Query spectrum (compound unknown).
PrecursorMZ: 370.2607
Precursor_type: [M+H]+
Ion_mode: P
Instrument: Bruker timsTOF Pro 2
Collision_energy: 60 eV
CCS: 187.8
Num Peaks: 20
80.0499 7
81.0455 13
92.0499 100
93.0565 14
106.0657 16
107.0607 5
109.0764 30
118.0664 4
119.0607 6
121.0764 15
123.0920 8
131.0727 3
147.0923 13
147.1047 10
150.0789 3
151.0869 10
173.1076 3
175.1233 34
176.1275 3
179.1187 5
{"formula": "C21H31N5O", "smiles": "CCn1cc(C2OCCCC2NC2CCN(Cc3ccncc3)CC2)cn1", "name": "N-[(2R,3S)-2-(1-ethyl-1H-pyrazol-4-yl)oxan-3-yl]-1-[(pyridin-4-yl)methyl]piperidin-4-amine"}
